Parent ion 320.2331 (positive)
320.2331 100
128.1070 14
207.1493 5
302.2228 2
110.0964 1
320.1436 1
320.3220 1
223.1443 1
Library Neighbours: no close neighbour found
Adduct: [M+H]+
Formula: C18H29N3O2
Precursor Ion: C18H30N3O2+
Fragments: 207.1493 C12H19N2O+, 128.1070 C7H14NO+
Smiles: CC(C)(C)c1ccc(=O)n(CC2CN(C3CCCCC3O)C2)n1
Instrument: Orbitrap ID-X
Collision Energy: NCE 20%
